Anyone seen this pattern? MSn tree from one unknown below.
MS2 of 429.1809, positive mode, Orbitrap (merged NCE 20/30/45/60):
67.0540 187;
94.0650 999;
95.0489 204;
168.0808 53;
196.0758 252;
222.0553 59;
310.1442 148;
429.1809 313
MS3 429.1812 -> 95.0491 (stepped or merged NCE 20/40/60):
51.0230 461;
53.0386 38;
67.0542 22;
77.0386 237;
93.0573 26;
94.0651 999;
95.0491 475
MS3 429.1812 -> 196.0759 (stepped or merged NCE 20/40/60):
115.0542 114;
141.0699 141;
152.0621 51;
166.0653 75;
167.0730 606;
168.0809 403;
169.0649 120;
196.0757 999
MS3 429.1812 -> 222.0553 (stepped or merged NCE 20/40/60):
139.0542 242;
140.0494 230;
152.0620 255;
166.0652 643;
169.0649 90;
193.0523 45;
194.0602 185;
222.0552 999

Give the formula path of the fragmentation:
C26H25N2O4+ -(C20H18N2O3)-> C6H7O+
C26H25N2O4+ -(C13H15NO3)-> C13H10NO+
C26H25N2O4+ -(C12H17NO2)-> C14H8NO2+
1. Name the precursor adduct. [M+H]+
2. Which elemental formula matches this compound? C26H24N2O4
3. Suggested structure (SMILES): O=C(Nc1ccccc1)Nc1ccc(-c2ccc(C(=O)C3CCCC3C(=O)O)cc2)cc1
